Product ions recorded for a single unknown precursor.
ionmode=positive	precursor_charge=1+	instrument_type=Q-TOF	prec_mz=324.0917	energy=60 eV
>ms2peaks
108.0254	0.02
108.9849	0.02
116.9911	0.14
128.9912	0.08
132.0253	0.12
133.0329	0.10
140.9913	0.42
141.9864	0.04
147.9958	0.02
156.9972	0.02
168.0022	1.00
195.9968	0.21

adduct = [M+H]+
precursor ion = C15H16ClFN3O2+
fragments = 195.9968 C9H4ClFNO+; 168.0022 C8H4ClFN+; 133.0329 C8H4FN+; 132.0253 C8H3FN+; 128.9912 C6H3ClF+
formula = C15H15ClFN3O2
smiles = CC1CNCCN1C(=O)c1cc(-c2cccc(Cl)c2F)no1
